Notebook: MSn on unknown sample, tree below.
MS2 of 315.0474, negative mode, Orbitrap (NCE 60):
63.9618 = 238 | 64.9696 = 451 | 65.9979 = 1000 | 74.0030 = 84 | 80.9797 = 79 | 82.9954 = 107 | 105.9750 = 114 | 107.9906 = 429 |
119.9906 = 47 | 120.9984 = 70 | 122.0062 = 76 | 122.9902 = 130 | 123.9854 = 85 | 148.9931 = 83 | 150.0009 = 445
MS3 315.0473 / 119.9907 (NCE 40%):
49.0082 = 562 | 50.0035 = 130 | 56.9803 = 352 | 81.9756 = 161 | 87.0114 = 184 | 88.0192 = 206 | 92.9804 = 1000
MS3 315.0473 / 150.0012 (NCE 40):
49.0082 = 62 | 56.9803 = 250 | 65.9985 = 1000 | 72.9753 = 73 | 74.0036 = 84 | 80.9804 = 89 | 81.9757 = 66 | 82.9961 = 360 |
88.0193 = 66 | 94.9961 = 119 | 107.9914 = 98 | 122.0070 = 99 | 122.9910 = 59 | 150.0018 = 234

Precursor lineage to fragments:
C12H15N2O4S2-, minus C6H13NO4S gives C6H2NS-
C12H15N2O4S2-, minus C5H11NO3S gives C7H4NOS-
ADDUCT: [M-H]-
FORMULA: C12H16N2O4S2
SMILES: CCOCCCNS(=O)(=O)c1cc(-c2ccno2)cs1
